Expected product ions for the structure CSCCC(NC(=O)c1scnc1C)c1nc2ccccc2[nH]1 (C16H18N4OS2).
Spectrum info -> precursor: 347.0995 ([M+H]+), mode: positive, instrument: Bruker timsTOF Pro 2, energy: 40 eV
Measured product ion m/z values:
Tall (> 30 %): m/z 126.0014 [C5H4NOS+], 157.0766 [C10H9N2+], 145.0765 [C9H9N2+]
Medium (5–30 %): m/z 98.0067 [C4H4NS+], 119.0612 [C7H7N2+]
Short (≤ 5 %): m/z 205.0806 [C11H13N2S+], 131.0612 [C8H7N2+], 70.9958
Ion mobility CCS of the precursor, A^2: 184.0
